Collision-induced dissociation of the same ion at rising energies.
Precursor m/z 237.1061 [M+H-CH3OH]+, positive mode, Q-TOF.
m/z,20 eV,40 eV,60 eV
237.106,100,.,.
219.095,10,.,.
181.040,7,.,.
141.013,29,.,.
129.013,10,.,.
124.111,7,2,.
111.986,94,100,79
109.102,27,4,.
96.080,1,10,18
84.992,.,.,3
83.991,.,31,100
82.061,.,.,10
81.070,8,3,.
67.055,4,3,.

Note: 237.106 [C12H17N2OS+] is the top peak at low CE, replaced by 83.991 [C3H2NS+] once the energy is high.
Give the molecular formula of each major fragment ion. 141.013 C5H5N2OS+, 129.013 C4H5N2OS+, 111.986 C4H2NOS+, 109.102 C8H13+, 96.080 C6H10N+, 83.991 C3H2NS+
Assigned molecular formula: C13H20N2O2S
Suggested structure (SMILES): CCCC1(COC)CCCN1C(=O)c1cscn1
